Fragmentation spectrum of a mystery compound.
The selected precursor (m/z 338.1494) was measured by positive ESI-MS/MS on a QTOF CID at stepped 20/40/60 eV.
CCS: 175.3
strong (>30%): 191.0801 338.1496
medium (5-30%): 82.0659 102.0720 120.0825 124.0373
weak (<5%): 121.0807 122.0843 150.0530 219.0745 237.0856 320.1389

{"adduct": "[M+H]+", "neutral_mass": "337.1413", "precursor_ion": "C14H20F4N3O2+", "fragments": "120.0825 C5H11FNO+; 102.0720 C5H9FN+; 82.0659 C5H8N+", "formula": "C14H19F4N3O2", "rdbe": "5", "groups": "amide; alcohol; pyrrolidine; pyrazole; trifluoromethyl", "smiles": "Cc1nn(CC(F)(F)F)c(C)c1CC(=O)N1CC(F)CC1CO"}
